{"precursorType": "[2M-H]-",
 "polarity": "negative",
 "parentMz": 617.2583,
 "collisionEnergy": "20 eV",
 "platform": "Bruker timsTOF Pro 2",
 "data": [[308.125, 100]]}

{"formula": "C14H19N3O5", "fragments": "308.125 C14H18N3O5-"}
